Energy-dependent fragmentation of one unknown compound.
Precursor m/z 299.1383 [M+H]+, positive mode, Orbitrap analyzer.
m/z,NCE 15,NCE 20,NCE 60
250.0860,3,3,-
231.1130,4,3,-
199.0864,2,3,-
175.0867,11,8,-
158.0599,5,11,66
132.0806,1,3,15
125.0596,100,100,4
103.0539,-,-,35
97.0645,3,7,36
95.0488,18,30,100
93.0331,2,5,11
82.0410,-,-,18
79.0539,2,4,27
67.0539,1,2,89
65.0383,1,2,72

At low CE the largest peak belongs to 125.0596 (C7H9O2+); by high CE, 95.0488 (C6H7O+) is largest.
{"fragments": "175.0867 C10H11N2O+; 158.0599 C10H8NO+; 132.0806 C9H10N+; 125.0596 C7H9O2+; 97.0645 C6H9O+; 95.0488 C6H7O+; 93.0331 C6H5O+; 82.0410 C5H6O+", "formula": "C17H18N2O3", "smiles": "COCC(NC(=O)c1cc2cccc(C)c2[nH]1)c1ccco1"}
